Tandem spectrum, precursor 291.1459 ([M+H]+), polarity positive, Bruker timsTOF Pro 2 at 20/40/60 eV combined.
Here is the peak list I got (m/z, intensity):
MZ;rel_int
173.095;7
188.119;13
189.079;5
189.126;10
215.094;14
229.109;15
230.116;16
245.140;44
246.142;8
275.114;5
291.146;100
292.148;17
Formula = C14H18N4O3
Name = 2-({3-tert-butyl-1-methyl-1H-pyrazolo[3,4-b]pyridin-5-yl}formamido)acetic acid
Smiles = Cn1nc(C(C)(C)C)c2cc(C(=O)NCC(=O)O)cnc21
